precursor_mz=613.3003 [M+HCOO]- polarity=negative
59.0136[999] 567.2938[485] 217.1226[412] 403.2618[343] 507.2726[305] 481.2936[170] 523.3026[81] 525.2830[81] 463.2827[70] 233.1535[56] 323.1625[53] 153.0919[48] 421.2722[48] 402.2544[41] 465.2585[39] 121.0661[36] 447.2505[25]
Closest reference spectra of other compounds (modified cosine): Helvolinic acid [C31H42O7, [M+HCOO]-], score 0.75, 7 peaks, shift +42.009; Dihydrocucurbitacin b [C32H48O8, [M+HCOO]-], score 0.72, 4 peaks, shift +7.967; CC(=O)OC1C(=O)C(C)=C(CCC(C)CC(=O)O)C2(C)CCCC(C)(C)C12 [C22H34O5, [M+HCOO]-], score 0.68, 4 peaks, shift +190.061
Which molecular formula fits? C33H44O8
Formula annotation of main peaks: 567.2938 C33H43O8-; 507.2726 C31H39O6-; 403.2618 C28H35O2-; 217.1226 C14H17O2-; 59.0136 C2H3O2-
Class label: Steroid esters
What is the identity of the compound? helvolic acid
Please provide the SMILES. CC(=O)OC1CC2(C)C(CCC3C4(C)C=CC(=O)C(C)C4C(OC(C)=O)C(=O)C32C)C1=C(CCC=C(C)C)C(=O)O
Associated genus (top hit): Aspergillus
MS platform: Orbitrap ID-X
Energy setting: NCE 20
